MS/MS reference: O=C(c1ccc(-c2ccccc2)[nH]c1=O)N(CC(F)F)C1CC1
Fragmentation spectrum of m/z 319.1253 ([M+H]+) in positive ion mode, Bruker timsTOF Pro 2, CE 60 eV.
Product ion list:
198.056 21
152.050 6
142.066 13
140.050 4
127.055 9
120.009 4
115.055 100
104.051 7
Ion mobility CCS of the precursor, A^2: 171.1
